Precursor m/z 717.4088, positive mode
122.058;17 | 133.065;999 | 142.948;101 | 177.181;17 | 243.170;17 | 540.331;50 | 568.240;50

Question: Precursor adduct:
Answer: [2M+H]+
Question: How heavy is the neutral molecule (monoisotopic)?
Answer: 358.2005
Question: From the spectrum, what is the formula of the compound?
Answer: C19H26N4O3
Question: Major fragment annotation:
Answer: 133.065 C9H9O+
Question: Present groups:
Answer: amide, alcohol, benzene ring
Question: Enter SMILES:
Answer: Cc1cccc(C(=O)NCC2CC(c3nn(C)c(=O)n3C)CC2O)c1C
Question: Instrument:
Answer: Bruker timsTOF Pro 2
Question: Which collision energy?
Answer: 60 eV
Question: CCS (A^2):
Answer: 273.4
